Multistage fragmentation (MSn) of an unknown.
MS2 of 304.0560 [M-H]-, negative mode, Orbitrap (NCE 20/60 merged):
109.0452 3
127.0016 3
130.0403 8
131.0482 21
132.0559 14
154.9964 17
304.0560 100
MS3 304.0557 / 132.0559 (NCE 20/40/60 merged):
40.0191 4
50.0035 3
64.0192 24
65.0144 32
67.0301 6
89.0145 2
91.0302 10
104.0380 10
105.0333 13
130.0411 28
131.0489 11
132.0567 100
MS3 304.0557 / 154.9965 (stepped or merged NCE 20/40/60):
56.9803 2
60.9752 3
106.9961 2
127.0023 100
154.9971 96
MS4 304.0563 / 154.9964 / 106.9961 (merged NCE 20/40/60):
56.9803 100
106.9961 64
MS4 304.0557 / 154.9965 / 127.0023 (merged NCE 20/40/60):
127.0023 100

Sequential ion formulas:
C14H11FN3O2S-, minus C7H5FO2S gives C7H6N3-
1. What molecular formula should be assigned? C14H12FN3O2S
2. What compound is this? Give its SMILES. Cc1cc(F)ccc1S(=O)(=O)Nc1ccn2nccc2c1
